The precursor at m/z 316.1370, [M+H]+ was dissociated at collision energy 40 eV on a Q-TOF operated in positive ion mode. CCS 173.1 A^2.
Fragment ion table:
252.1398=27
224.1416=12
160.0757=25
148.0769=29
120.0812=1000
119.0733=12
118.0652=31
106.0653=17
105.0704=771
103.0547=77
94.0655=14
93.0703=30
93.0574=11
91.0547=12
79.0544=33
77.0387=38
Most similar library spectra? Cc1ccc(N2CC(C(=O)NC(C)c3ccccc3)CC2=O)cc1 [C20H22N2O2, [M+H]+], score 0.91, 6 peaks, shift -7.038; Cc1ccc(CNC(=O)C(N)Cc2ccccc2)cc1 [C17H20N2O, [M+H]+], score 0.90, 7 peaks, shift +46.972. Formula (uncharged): C18H21NO2S. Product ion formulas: 120.0812 C8H10N+; 105.0704 C8H9+; 103.0547 C8H7+; 79.0544 C6H7+; 77.0387 C6H5+. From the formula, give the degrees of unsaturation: 9. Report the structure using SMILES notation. Cc1ccc(CC(=O)Nc2cccc(CS(C)=O)c2C)cc1.
